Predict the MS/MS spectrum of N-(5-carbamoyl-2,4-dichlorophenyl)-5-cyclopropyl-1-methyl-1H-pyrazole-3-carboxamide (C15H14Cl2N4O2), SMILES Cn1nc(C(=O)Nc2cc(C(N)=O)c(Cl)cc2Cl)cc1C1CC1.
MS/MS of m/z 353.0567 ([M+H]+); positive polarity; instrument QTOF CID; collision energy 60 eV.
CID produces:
mz,intensity,formula
80.0503,11,
81.0456,4,C4H5N2+
81.0575,7,
105.0460,2,
149.0714,100,C8H9N2O+
Ion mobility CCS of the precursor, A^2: 182.4
